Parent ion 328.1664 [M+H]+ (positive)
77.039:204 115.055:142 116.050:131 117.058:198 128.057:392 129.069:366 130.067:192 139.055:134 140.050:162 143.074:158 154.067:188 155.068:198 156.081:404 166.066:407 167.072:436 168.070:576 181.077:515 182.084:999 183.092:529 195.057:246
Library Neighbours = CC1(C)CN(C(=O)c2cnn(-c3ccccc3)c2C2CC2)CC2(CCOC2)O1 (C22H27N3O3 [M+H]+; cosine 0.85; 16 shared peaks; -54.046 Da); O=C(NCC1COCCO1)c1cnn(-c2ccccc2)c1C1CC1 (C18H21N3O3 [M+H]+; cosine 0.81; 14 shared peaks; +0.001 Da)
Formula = C18H21N3O3
Diagnostic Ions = 77.039 = phenyl
Rdbe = 10
Smiles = O=C(NCC1CCOCO1)c1cnn(-c2ccccc2)c1C1CC1
Instrument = Bruker timsTOF Pro 2
Collision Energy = 60 eV
Ccs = 178.1
